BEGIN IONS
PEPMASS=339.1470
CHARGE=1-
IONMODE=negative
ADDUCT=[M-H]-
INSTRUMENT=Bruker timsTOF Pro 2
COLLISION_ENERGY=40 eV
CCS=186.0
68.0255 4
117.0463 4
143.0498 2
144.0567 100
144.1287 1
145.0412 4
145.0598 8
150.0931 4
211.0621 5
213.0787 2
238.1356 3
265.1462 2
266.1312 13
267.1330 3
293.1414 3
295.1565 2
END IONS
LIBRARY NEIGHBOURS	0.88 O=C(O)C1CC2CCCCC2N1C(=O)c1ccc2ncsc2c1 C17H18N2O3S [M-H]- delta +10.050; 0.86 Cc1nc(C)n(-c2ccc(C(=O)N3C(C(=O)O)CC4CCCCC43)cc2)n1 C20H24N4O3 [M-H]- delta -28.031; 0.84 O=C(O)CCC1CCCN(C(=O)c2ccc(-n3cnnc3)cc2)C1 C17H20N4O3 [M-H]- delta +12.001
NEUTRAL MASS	340.1535
FORMULA	C18H20N4O3
SMILES	O=C(O)C1CC2CCCCC2N1C(=O)c1ccc(-n2cncn2)cc1
